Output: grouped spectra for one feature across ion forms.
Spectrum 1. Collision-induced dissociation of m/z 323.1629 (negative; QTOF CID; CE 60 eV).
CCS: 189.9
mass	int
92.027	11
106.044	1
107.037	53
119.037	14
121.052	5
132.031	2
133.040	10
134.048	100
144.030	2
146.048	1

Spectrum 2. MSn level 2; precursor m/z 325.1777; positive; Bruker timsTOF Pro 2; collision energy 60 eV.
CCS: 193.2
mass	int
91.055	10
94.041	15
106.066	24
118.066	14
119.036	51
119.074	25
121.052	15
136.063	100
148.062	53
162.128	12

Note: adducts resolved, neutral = 324.1702 from 323.1629 as [M-H]-, 324.1704 from 325.1777 as [M+H]+.
formula	C17H20N6O
fragments	from the [M-H]- precursor, 134.048 C5H4N5-, 121.052 C5H5N4-, 119.037 C5H3N4-
smiles	CCCCc1ccc(NC(=O)Cn2cnc3c(N)ncnc32)cc1
